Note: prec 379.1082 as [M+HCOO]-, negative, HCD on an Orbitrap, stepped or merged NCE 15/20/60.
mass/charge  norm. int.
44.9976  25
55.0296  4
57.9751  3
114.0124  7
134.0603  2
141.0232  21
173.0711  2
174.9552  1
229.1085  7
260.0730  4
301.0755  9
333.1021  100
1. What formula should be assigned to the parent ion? C16H19N4O5S-
2. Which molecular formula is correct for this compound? C15H18N4O3S
3. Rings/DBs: 9
4. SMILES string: C(NC(=O)c1cccc(C)c1)c1nnc(SCC(=O)OC)n1C
